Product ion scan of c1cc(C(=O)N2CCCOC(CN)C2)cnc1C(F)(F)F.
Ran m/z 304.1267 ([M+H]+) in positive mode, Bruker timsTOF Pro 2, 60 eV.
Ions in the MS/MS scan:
strong (>30%): 146.022
medium (5-30%): 96.025 126.015 174.017
weak (<5%): 164.032
Collision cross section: 171.0
